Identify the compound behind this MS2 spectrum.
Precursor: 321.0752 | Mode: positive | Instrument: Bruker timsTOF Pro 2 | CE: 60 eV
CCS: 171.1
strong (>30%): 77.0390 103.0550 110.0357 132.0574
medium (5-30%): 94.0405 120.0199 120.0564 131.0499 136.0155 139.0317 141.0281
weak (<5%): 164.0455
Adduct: [M+H]+
Neutral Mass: 320.0676
Precursor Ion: C14H14ClN4O3+
Fragments: 110.0357 C4H4N3O+; 103.0550 C8H7+; 77.0390 C6H5+
Diagnostic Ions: 77.0390 = phenyl
Formula: C14H13ClN4O3
Rdbe: 10
Groups: amide; benzene ring; pyrazole; aryl chloride
Smiles: NC(=O)c1[nH]ncc1NC(=O)C1COc2ccc(Cl)cc2C1
Name: 4-(6-chloro-3,4-dihydro-2H-1-benzopyran-3-amido)-1H-pyrazole-5-carboxamide
